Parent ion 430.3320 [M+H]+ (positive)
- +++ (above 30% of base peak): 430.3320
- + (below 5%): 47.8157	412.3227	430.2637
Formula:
C27H43NO3
Give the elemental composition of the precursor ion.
C27H44NO3+
What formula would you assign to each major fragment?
412.3227 C27H42NO2+
What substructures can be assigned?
ketone, alcohol, tertiary amine, piperidine
Suggested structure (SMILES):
C1(C)(O)C2CCC3C(CC4C3CC(=O)C3CC(O)CCC34C)C2CN2CC(C)CCC21
Instrument:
Orbitrap ID-X
Energy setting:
NCE 20
